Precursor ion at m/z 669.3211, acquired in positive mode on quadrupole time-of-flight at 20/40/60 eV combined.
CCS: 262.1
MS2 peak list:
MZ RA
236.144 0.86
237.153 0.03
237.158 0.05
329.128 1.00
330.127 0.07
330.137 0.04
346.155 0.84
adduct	[2M+Na]+
formula	C16H22FN3O3
smiles	CC(C(=O)NC(N)=O)N1CCCC(OCc2ccccc2F)C1
